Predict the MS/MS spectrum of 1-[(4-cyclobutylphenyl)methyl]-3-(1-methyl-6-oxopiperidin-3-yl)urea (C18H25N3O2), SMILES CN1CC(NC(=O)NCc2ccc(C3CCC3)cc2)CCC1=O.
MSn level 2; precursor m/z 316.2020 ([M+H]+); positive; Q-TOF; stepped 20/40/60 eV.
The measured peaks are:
84.082 (3, C5H10N+), 91.055 (15, C7H7+), 98.061 (6, C5H8NO+), 104.063 (13, C8H8+), 112.077 (26, C6H10NO+), 115.055 (16, C9H7+), 117.071 (97, C9H9+), 129.103 (46, C6H13N2O+), 130.078 (2, C10H10+), 145.102 (100, C11H13+), 155.082 (3, C7H11N2O2+), 172.109 (3, C7H14N3O2+), 285.161 (4, C17H21N2O2+), 316.203 (28, C18H26N3O2+)
Ion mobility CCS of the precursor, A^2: 179.9
